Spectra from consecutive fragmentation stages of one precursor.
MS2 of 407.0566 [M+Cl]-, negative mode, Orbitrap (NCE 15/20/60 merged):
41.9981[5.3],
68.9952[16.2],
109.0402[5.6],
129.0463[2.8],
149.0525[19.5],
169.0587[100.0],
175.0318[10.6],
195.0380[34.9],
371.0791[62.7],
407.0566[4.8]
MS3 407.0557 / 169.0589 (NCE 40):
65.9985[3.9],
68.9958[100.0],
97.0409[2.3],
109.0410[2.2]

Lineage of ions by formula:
C15H15ClF3N4O2S-, minus C10H7ClN2OS gives C5H8F3N2O-
Question: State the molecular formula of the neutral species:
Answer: C15H15F3N4O2S
Question: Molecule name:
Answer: 2-{[(3-phenyl-1,2-thiazol-4-yl)carbamoyl]amino}-N-(2,2,2-trifluoroethyl)propanamide
Question: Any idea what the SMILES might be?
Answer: CC(NC(=O)Nc1csnc1-c1ccccc1)C(=O)NCC(F)(F)F
